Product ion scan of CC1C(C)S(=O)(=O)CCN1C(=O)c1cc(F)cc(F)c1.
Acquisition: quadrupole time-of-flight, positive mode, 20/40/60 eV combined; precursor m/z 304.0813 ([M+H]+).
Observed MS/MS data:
82.065, 3 / 113.020, 52 / 141.015, 100 / 232.028, 7
